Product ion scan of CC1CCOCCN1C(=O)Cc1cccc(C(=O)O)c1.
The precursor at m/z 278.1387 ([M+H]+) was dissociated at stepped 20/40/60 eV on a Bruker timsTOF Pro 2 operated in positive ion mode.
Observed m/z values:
74.0599; 3 / 77.0386; 16 / 79.0542; 7 / 88.0756; 4 / 89.0388; 6 / 91.0543; 5 / 107.0496; 9 / 116.1072; 77 / 135.0446; 100 / 160.0759; 2 / 188.0713; 4 / 206.0813; 15 / 224.0912; 2 / 260.1281; 27 / 278.1383; 26
CCS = 165.0
